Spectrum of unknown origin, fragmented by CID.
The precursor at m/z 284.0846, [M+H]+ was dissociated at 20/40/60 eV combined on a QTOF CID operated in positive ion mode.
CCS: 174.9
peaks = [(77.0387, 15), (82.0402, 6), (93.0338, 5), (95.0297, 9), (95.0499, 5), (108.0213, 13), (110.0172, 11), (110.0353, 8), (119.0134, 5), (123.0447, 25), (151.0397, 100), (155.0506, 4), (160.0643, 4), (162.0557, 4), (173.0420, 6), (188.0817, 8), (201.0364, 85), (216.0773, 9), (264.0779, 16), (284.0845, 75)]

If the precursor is [M+H]+, then M = 284.0846 - 1.0073 = 283.0773 Da.
32 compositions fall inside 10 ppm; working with C12H11F2N3O3 (+1.7 ppm; RDBE 8).
What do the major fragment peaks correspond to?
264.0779 C12H11FN3O3+, loss of hydrogen fluoride (FH)
216.0773 C11H10N3O2+, loss of CH2F2O
201.0364 C9H7F2O3+, loss of C3H5N3
188.0817 C10H10N3O+, loss of C2H2F2O2
151.0397 C8H7O3+, loss of C4H5F2N3
110.0353 C4H4N3O+, loss of C8H8F2O2
77.0387 C6H5+, loss of C6H7F2N3O3; phenyl
Each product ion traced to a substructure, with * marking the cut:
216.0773 *c1ccc(C(=O)Nc2cn[nH]c2)cc1OC
201.0364 *C(=O)c1ccc(OC(F)F)c(OC)c1
188.0817 *c1ccc(C(=O)Nc2cn[nH]c2)cc1*
151.0397 *Oc1ccc(C(*)=O)cc1OC
Identified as FC(F)Oc1ccc(C(=O)Nc2cn[nH]c2)cc1OC (molecular formula C12H11F2N3O3).
